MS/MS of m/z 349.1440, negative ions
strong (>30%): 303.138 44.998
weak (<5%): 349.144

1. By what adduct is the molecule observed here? [M+HCOO]-
2. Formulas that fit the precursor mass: C13H24N2O4S (+0.4 ppm), C21H20O2 (-1.8 ppm), C12H22FN4O2P (-2.1 ppm), C13H22ClFN4O (-2.7 ppm), C16H23F3S (-4.8 ppm); 15 CHNOPSFCl formulas within 5 ppm
3. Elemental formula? C13H24N2O4S
4. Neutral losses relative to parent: CH2O2 (formic acid from the adduct) to 303.138
5. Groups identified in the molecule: amide; sulfonamide; piperidine
6. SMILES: CC1CC(C(=O)NC2CCCN(S(C)(=O)=O)C2)CCO1
7. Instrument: Orbitrap ID-X
8. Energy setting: NCE 15
